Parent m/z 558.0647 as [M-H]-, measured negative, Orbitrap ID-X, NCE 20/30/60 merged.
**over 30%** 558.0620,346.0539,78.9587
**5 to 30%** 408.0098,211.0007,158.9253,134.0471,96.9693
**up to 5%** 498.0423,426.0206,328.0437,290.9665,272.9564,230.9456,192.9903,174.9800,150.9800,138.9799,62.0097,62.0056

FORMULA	C15H23N5O14P2
NP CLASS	Carbohydrates > Nucleosides
SMILES	Nc1ncnc2c1ncn2C1OC(COP(=O)(O)OP(=O)(O)OCC(O)C(O)C(O)C=O)C(O)C1O
NAME	Adenosine 5'-diphosphoribose
